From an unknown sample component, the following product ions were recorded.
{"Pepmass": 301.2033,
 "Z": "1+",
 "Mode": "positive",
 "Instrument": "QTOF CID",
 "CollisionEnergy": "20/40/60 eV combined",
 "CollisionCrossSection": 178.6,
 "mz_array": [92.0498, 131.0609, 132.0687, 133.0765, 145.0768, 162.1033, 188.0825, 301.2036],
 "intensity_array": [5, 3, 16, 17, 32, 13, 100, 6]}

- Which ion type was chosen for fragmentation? [M+H]+
- Molecular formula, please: C17H24N4O
- Report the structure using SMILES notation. c12ccccc1nc(CCNC(=O)NC1CCCCC1C)[nH]2
